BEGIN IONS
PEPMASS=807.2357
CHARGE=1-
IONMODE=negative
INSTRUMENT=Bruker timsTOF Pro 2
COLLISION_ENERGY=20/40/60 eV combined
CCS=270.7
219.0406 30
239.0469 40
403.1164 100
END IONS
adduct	[2M-H]-
formula	C18H18F2N6OS
precursor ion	C36H35F4N12O2S2-
smiles	n1c(NC(=O)NCc2nnc3n2CCC3)sc(Cc2ccc(F)cc2F)c1C
